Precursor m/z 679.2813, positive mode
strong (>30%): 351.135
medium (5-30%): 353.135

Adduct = [2M+Na]+
Formula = C15H24N2O4S
Precursor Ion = C30H48N4NaO8S2+
Fragments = 351.135 C15H24N2NaO4S+
Instrument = Bruker timsTOF Pro 2
Collision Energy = 60 eV
Ccs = 244.1
